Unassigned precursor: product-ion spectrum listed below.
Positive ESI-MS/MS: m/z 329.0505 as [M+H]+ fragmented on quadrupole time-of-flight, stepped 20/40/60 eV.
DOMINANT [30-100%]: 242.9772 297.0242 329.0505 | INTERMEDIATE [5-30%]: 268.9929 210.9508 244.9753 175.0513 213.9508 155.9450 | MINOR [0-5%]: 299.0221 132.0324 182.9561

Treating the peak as [M+H]+ leaves a neutral of 329.0505 - 1.0073 = 328.0432 Da.
Allowing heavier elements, C13H17BrN2O3 fits at +3.0 ppm (RDBE 6).
Breaking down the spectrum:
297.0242 C12H14BrN2O2+, loss of methanol (CH4O)
268.9929 C10H10BrN2O2+, loss of C3H8O
242.9772 C8H8BrN2O2+, loss of C5H10O
213.9508 C7H5BrNO2+, loss of C6H13NO
210.9508 C7H4BrN2O+, loss of C6H14O2
175.0513 C9H7N2O2+, loss of C4H11BrO
155.9450 C5H3BrN+, loss of C8H15NO3
Structural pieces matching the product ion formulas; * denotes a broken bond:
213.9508 *c1nccc(C(=O)OC)c1Br
155.9450 *c1ccnc(*)c1Br
Confirmed: COC(=O)c1ccnc(N2CCC(OC)CC2)c1Br (C13H17BrN2O3).
